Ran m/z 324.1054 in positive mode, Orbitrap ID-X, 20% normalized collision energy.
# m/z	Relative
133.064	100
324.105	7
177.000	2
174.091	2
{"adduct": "[M+H-H2O]+", "neutral_mass": "341.1086", "formula": "C19H19NO3S", "fragments": "133.064 C9H9O+", "smiles": "Cc1ccc(C(=O)NCC(O)c2cc(-c3ccco3)cs2)c(C)c1"}
